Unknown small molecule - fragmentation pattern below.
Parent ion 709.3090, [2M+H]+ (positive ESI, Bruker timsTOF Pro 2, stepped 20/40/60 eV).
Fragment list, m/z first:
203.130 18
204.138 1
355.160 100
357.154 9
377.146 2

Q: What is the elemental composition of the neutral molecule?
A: C19H22N4OS
Q: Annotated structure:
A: O=C(CCCc1cccs1)N1CCC(c2nnc3ccccn23)CC1
Q: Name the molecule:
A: 4-(thiophen-2-yl)-1-(4-{[1,2,4]triazolo[4,3-a]pyridin-3-yl}piperidin-1-yl)butan-1-one
